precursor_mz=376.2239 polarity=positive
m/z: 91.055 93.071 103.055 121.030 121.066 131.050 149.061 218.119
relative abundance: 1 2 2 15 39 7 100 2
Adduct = [M+H]+
Formula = C20H29N3O4
Fragments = 149.061 C9H9O2+, 131.050 C9H7O+, 121.066 C8H9O+, 121.030 C7H5O2+
Smiles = c1ccc(OCC)c(C(=O)N2CCCC2C(=O)NCC2CN(C)CCO2)c1
Instrument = Bruker timsTOF Pro 2
Collision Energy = 40 eV
Ccs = 183.0
